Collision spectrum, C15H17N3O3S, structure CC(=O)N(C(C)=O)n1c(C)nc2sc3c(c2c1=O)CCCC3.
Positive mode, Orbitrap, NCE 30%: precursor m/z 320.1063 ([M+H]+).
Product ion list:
Minor (below 5%): 236.0852. Moderate (5-30%): 219.0587, 221.0743. Major (above 30% of base peak): 278.0959.
